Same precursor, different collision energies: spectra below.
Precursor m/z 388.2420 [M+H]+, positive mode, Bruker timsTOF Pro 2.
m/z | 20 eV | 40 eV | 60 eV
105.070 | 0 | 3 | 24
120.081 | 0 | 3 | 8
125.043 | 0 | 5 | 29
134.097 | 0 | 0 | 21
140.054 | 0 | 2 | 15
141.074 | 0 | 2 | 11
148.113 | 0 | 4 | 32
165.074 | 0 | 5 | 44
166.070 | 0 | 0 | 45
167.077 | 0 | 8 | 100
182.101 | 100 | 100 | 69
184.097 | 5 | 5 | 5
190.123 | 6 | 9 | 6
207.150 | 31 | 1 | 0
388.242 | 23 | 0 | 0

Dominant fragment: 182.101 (C10H16NS+) at low energy, 167.077 (C9H13NS+) at high energy.
{"fragments": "207.150 C12H19N2O+, 182.101 C10H16NS+, 167.077 C9H13NS+, 166.070 C9H12NS+, 165.074 C10H13S+, 148.113 C10H14N+, 140.054 C7H10NS+, 134.097 C9H12N+", "formula": "C22H33N3OS", "name": "1-{[2-({[1-(2-tert-butyl-4-methyl-1,3-thiazol-5-yl)ethyl]amino}methyl)phenyl]methyl}pyrrolidin-3-ol", "smiles": "Cc1nc(C(C)(C)C)sc1C(C)NCc1ccccc1CN1CCC(O)C1"}
